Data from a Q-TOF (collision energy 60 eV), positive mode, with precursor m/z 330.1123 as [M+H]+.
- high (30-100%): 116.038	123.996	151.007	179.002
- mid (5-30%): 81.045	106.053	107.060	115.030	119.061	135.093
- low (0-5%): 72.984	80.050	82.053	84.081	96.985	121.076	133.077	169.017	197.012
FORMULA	C16H16ClN5O
SMILES	O=C(c1cc2cc(Cl)ccn2n1)N1CCCCC1c1ncc[nH]1
NAME	1-{5-chloropyrazolo[1,5-a]pyridine-2-carbonyl}-2-(1H-imidazol-2-yl)piperidine
